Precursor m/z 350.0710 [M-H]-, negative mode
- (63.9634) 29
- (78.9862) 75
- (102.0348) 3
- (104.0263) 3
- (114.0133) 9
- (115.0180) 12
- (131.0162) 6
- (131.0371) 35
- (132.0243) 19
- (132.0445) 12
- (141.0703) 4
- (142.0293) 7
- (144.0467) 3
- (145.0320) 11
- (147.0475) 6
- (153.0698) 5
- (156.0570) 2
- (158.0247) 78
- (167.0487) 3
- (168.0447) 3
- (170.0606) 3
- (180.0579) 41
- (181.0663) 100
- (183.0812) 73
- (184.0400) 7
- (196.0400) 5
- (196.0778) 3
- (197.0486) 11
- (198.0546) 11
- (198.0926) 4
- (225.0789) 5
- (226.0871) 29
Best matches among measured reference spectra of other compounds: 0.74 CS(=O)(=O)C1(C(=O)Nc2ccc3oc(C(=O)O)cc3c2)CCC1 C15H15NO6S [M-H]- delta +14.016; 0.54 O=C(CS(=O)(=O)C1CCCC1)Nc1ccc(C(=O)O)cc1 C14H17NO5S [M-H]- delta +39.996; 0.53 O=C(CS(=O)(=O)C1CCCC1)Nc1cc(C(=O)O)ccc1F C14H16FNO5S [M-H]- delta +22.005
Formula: C16H17NO6S
Exam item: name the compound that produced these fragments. 5-(1-methanesulfonylcyclopentaneamido)-1-benzofuran-2-carboxylic acid
Structure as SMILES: CS(=O)(=O)C1(C(=O)Nc2ccc3oc(C(=O)O)cc3c2)CCCC1
MS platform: Bruker timsTOF Pro 2
CE: 60 eV
CCS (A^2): 182.5
